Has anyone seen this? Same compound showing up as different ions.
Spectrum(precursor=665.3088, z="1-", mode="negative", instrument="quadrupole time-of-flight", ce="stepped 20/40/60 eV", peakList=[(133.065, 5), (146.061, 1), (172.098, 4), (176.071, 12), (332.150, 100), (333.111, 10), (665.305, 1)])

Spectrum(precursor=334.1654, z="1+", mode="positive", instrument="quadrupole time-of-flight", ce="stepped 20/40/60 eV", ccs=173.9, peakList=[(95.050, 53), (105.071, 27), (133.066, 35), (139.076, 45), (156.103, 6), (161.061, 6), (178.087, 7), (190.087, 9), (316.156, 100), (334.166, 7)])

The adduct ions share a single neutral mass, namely 333.1580 from 665.3088 as [2M-H]-; 333.1581 from 334.1654 as [M+H]+.
Question: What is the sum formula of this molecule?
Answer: C18H23NO5
Question: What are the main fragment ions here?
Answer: from the [2M-H]- precursor, 332.150 C18H22NO5-; 176.071 C10H10NO2-; 172.098 C8H14NO3-; 133.065 C9H9O-
Question: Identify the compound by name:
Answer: 3-[(3,4-dihydro-2H-1-benzopyran-3-yl)formamido]-2-(oxan-4-yl)propanoic acid
Question: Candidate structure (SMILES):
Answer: O=C(NCC(C(=O)O)C1CCOCC1)C1COc2ccccc2C1
